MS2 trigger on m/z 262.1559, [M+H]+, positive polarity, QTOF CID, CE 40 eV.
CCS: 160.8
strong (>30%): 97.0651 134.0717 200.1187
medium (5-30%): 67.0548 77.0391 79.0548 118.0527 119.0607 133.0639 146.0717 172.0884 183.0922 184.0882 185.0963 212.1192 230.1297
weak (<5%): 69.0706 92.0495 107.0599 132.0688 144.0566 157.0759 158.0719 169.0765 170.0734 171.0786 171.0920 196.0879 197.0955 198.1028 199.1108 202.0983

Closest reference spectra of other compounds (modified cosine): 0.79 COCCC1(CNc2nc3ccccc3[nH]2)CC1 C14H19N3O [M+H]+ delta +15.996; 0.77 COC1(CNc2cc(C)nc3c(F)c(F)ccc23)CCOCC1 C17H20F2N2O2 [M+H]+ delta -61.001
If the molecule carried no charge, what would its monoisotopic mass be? 261.1477
Possible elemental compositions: C11H20FN3O3 (-0.9 ppm), C14H19N3O2 (+3.4 ppm), C9H19F4N3O (+8.4 ppm), C7H16FN9O (+9.3 ppm); 9 CHNOPSFCl formulas within 10 ppm
What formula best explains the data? C14H19N3O2
Fragment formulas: 230.1297 C13H16N3O+; 200.1187 C12H14N3+; 146.0717 C8H8N3+; 134.0717 C7H8N3+; 97.0651 C6H9O+
Informative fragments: 77.0391 = phenyl
Predicted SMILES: n1c(NCC2(OC)CCOCC2)[nH]c2ccccc12
